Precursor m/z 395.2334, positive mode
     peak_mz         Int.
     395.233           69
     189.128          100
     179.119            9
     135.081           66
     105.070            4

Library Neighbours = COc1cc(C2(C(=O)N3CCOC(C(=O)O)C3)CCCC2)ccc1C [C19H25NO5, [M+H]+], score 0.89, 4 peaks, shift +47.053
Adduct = [M+H]+
Candidate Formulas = C24H30N2O3 (+1.2 ppm), C18H36Cl2N4O (-1.3 ppm), C18H31N6O2P (+3.8 ppm); 54 CHNOPSFCl formulas within 10 ppm
Formula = C24H30N2O3
Fragments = 189.128 C13H17O+; 179.119 C10H15N2O+; 135.081 C9H11O+
Name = 4-[({1-[1-(3-methoxy-4-methylphenyl)cyclopentanecarbonyl]pyrrolidin-3-yl}oxy)methyl]pyridine
Smiles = C1(OCc2ccncc2)CCN(C(=O)C2(c3ccc(C)c(OC)c3)CCCC2)C1
Instrument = Bruker timsTOF Pro 2
Collision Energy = stepped 20/40/60 eV
Ccs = 189.8
